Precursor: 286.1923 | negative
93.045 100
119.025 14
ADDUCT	[M-H]-
FORMULA	C17H25N3O
FRAGMENTS	119.025 C6H3N2O-, 93.045 C5H5N2-
SMILES	O=C(Nc1ccncc1)N1CCCC1CC1CCCCC1
INSTRUMENT	Orbitrap ID-X
COLLISION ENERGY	NCE 45%
